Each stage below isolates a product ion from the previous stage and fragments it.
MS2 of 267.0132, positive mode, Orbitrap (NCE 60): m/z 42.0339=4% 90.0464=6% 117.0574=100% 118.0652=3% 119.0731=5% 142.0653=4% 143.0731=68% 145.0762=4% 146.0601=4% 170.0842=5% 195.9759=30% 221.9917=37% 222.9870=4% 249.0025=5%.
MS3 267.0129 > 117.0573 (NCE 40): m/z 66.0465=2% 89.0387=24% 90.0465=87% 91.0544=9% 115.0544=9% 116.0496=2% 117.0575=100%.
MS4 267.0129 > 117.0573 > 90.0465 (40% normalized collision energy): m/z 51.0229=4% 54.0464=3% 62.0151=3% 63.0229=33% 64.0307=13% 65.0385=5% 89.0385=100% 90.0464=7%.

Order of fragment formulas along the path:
C11H12BrN2O+ -(C3H5BrNO)-> C8H7N+ -(CHN)-> C7H6+
adduct	[M+H]+
formula	C11H11BrN2O
smiles	CC1=NC(C)C(=O)Nc2cc(Br)ccc21
